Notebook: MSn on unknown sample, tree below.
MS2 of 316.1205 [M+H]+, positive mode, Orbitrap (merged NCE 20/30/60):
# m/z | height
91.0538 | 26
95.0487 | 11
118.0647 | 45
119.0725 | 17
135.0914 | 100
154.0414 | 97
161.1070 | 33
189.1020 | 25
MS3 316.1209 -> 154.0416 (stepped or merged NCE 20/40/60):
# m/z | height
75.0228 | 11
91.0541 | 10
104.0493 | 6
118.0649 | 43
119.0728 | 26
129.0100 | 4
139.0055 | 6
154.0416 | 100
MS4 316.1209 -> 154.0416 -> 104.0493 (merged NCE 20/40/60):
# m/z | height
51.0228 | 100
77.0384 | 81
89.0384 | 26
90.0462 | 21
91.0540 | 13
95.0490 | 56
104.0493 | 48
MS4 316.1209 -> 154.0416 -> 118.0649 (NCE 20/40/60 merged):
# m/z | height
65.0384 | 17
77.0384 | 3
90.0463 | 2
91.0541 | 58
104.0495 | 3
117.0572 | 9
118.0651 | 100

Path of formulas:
C17H19ClN3O+ -(C9H10N2O)-> C8H9ClN+ -(CH3Cl)-> C7H6N+
C17H19ClN3O+ -(C9H10N2O)-> C8H9ClN+ -(ClH)-> C8H8N+
Question: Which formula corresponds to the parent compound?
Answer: C17H18ClN3O
Question: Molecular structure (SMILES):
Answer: CC(=NNC(=O)C(C)Nc1cccc(Cl)c1)c1ccccc1
